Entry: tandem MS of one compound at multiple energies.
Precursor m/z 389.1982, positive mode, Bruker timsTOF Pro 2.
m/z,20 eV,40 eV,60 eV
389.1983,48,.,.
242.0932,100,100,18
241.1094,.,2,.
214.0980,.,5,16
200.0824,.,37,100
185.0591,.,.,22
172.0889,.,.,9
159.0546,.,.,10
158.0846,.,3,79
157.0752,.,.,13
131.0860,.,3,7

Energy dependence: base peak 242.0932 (C13H12N3O2+) at low CE -> 200.0824 (C11H10N3O+) at high CE.
ADDUCT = [M+H]+
FORMULA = C23H24N4O2
SMILES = Cc1nc(-c2cccnc2)[nH]c(=O)c1CCC(=O)NC1(C)Cc2ccccc2C1
